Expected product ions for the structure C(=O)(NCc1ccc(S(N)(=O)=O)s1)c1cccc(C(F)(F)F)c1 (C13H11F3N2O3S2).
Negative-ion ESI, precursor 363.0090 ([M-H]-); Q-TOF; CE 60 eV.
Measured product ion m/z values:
61.971 141
77.964 110
79.982 999
80.981 772
103.982 144
161.971 209
188.039 29
188.041 55
Collision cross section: 184.6
